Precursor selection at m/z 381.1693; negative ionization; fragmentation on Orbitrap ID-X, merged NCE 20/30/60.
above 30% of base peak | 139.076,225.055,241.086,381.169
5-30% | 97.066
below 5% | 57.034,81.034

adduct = [M-H]-
formula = C23H26O5
fragments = 241.086 C15H13O3-; 225.055 C14H9O3-; 139.076 C8H11O2-
groups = ketone; phenol; benzene ring
smiles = CC1(C)CC(=O)C2=C(C1)OC1=C(C(=O)CC(C)(C)C1)C2c1ccc(O)cc1O
